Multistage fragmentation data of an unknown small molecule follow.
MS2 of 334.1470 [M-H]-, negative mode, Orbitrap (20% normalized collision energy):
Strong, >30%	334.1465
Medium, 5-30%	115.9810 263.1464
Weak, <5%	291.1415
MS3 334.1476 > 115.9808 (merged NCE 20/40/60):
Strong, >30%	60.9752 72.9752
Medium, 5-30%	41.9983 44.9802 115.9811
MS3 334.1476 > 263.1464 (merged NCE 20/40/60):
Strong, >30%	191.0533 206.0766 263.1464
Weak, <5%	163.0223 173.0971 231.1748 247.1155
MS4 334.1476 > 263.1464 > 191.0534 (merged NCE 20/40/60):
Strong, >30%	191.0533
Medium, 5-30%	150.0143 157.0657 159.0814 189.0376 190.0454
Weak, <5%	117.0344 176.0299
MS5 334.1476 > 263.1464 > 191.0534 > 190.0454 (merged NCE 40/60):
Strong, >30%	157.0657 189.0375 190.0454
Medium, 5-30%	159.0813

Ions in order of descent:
C18H24NO3S- -(C15H22O)-> C3H2NO2S-
C18H24NO3S- -(C2HNO2)-> C16H23OS-
Give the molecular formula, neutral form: C18H25NO3S
Class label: Phenylpropanes
Report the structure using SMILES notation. CC(C)(C)c1cc(CC2SC(=O)NC2=O)cc(C(C)(C)C)c1O
